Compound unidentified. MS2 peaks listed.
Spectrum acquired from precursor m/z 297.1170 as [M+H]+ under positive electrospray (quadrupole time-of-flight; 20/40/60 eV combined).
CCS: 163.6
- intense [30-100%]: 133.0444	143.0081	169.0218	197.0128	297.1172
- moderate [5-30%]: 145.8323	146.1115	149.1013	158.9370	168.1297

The [M+H]+ assignment implies a neutral mass of 297.1170 - 1.0073 = 296.1097 Da.
Entry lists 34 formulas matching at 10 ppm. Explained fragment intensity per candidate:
C15H18ClFN2O +1.9 ppm, 82%
C8H20N6O2S2 +2.7 ppm, 85%
C13H17FN4OS -3.3 ppm, 85%
C9H21N4O3PS +8.5 ppm, 83%
Fragments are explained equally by C15H18ClFN2O and C8H20N6O2S2; identified formula C15H18ClFN2O (+1.9 ppm, RDBE 7).
Annotated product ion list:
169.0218 C9H7ClF+, loss of C6H12N2O
143.0081 C7H5ClF+, loss of C8H14N2O
133.0444 C9H6F+, loss of C6H13ClN2O
Substructures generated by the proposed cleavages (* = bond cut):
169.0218 *C1CC1c1c(F)cccc1Cl
143.0081 *C(*)c1c(F)cccc1Cl
133.0444 *c1cccc(F)c1C1CC1*
The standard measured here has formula C15H18ClFN2O and structure NCC1CCCN1C(=O)C1CC1c1c(F)cccc1Cl.
